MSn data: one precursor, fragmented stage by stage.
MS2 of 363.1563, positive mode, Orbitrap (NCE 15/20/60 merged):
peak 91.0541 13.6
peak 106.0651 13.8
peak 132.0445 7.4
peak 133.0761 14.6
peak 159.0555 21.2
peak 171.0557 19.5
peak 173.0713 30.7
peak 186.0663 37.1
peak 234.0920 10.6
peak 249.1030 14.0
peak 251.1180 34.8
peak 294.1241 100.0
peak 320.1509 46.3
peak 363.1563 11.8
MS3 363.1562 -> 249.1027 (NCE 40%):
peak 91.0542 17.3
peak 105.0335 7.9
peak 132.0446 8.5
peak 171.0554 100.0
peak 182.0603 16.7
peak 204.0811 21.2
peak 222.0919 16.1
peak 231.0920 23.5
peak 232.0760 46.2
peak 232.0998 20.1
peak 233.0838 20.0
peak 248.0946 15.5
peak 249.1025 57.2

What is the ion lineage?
C19H19N6O2+ -(C3H6N4O)-> C16H13N2O+
adduct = [M+H]+
formula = C19H18N6O2
smiles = NC(=O)N1CCc2cc(NC(=O)c3ccccc3Cn3cncn3)ccc21
